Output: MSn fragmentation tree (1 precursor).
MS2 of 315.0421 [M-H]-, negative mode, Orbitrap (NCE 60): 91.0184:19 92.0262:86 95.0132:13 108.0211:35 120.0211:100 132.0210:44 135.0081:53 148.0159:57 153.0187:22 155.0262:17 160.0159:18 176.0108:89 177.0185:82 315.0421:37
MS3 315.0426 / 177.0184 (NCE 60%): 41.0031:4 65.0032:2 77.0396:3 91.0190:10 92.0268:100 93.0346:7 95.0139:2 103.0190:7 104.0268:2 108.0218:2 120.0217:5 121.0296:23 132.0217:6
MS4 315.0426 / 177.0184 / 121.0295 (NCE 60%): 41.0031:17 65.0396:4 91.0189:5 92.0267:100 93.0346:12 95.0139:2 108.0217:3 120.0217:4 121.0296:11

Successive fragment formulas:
C17H12ClO4-, minus C8H7Cl gives C9H5O4-, minus C2O2 gives C7H5O2-
Question: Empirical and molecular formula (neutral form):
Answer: C17H13ClO4
Question: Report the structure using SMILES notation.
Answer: Cc1cc(Oc2coc3cc(O)ccc3c2=O)cc(C)c1Cl
